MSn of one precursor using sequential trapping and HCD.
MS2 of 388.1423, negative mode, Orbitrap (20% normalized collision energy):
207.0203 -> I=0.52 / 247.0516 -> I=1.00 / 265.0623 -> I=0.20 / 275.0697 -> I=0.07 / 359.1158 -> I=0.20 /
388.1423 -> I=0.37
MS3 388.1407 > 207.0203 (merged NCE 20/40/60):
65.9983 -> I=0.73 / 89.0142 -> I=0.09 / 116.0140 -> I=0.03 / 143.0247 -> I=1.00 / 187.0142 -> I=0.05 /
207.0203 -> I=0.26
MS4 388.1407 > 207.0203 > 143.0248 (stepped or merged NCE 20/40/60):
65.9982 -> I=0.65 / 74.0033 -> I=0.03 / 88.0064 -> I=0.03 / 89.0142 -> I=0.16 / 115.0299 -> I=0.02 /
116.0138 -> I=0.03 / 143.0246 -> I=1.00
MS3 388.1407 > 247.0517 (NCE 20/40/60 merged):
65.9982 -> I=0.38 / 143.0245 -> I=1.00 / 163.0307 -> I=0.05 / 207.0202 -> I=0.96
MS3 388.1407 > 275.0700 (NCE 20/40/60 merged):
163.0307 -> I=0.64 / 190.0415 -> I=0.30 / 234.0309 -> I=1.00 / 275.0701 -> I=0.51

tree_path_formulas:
C18H19FN5O4- -(C6H16FN3O2)-> C12H3N2O2-
{"adduct": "[M-H]-", "formula": "C18H20FN5O4", "class": "Naphthyridines", "name": "Gemifloxacin", "smiles": "c1c(C(=O)O)c(=O)c2cc(F)c(N3CC(=NOC)C(CN)C3)nc2n1C1CC1"}
